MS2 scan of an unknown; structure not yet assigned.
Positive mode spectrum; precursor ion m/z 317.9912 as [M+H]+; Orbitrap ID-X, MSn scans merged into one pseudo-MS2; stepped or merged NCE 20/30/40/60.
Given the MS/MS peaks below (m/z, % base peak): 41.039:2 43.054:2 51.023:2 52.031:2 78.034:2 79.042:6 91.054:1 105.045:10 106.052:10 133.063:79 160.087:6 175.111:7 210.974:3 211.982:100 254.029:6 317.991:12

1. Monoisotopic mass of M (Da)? 316.9834
2. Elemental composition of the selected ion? C10H13BrN3O2S+
3. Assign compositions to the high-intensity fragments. 211.982 C7H7BrN3+; 133.063 C7H7N3+
4. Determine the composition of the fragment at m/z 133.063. C7H7N3+
5. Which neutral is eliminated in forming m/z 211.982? C3H6O2S
6. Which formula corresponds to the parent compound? C10H12BrN3O2S
7. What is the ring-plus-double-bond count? 6
8. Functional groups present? benzene ring; imidazole; aryl bromide
9. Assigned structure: CC(C)S(=O)(=O)n1c(N)nc2ccc(Br)cc21
10. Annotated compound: 6-bromo-1-(isopropylsulfonyl)-1H-benzimidazol-2-amine
